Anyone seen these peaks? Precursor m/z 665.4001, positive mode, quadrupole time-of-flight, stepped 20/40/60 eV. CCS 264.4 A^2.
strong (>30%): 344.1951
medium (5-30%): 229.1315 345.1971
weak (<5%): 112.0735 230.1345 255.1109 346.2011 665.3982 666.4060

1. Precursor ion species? [2M+Na]+
2. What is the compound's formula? C17H27N3O3
3. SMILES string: C1CCCC(COc2cccnc2NC(=O)NCC(C)CO)C1
